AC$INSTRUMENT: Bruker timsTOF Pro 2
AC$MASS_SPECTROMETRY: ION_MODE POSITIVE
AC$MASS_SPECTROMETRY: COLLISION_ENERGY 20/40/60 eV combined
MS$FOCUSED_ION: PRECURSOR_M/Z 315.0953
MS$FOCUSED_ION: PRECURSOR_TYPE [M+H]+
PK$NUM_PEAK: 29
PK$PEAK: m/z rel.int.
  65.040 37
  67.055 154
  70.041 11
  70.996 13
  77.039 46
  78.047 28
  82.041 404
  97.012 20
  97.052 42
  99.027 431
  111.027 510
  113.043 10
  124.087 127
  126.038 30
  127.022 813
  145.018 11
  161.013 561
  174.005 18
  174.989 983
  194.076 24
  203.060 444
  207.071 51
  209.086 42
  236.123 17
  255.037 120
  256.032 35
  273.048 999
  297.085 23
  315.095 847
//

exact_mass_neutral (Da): 314.0871
Precursor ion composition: C12H19N4O2S2+
Which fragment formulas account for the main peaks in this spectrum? 273.048 C9H13N4O2S2+; 174.989 C6H7O2S2+; 161.013 C3H5N4O2S+
Composition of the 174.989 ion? C6H7O2S2+
Predicted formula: C12H18N4O2S2
Enter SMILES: O=S(=O)(NCc1ncnn1C(C)C)c1cc(C)c(C)s1
